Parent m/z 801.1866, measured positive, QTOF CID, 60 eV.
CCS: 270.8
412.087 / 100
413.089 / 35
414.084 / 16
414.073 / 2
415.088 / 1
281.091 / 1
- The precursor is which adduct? [2M+Na]+
- Exact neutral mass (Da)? 389.0980
- Neutral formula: C17H19N5O2S2
